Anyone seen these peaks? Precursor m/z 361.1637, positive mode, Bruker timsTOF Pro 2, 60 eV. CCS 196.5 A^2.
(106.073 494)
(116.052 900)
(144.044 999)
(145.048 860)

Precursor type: [M+Na]+
Neutral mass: 338.1743
Molecular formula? C19H22N4O2
What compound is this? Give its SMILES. CCCn1cc(C(=O)N2CCCC2c2noc(C)n2)c2ccccc21
